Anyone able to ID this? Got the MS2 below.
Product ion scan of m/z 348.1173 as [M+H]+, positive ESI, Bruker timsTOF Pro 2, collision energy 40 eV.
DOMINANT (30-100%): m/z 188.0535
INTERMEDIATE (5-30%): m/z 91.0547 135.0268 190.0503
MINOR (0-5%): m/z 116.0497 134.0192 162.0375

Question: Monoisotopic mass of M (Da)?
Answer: 347.1092
Question: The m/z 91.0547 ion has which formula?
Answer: C7H7+
Question: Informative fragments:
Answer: 91.0547 = benzyl/tropylium
Question: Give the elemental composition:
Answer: C20H17N3OS
Question: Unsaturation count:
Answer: 14
Question: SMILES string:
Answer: c1(-c2csc(C(C)NC(=O)Cc3ccc(C#N)cc3)n2)ccccc1
